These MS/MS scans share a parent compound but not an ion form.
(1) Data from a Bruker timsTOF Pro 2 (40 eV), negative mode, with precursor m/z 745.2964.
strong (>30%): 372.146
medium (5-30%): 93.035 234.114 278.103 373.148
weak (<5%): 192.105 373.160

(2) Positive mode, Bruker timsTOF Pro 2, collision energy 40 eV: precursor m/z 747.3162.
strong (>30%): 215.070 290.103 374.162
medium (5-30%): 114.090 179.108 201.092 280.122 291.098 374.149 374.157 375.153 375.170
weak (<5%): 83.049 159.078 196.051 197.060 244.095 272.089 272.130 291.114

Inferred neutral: 373.1518 from 745.2964 as [2M-H]-; 373.1545 from 747.3162 as [2M+H]+
Formula	C20H23NO6
Fragments	from the [2M-H]- precursor, 372.146 C20H22NO6-; 278.103 C14H16NO5-; 234.114 C13H16NO3-; 93.035 C6H5O-
Smiles	Cc1oc(C(=O)N(CC(=O)O)C2CCOCC2)cc1COc1ccccc1
